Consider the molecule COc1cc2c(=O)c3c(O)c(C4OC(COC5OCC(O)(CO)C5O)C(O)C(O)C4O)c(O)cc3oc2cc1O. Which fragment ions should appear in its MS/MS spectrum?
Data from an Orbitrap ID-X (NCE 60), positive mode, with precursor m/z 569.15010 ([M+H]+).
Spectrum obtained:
over 30%: 69.03319 [C4H5O+]; 85.02808 [C4H5O2+]; 271.06074 [C15H11O5+]; 287.05566 [C15H11O6+]; 313.07148 [C17H13O6+]; 317.06610 [C16H13O7+] | 5 to 30%: 57.03328 [C3H5O+]; 299.05568 [C16H11O6+]
